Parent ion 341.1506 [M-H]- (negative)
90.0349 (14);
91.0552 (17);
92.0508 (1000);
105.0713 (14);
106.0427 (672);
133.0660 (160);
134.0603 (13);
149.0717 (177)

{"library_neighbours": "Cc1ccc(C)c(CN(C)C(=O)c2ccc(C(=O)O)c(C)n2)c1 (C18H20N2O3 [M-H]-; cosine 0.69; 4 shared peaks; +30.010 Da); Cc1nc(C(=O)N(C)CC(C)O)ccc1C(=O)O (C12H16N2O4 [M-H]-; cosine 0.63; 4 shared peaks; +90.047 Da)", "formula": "C19H22N2O4", "fragments": "149.0717 C8H9N2O-, 133.0660 C9H9O-, 106.0427 C7H6O-, 92.0508 C6H6N-", "smiles": "CN(C(=O)c1ccc(C(=O)O)c(C)n1)C(C)Cc1ccccc1OC", "instrument": "Bruker timsTOF Pro 2", "collision_energy": "60 eV", "ccs": "179.9"}
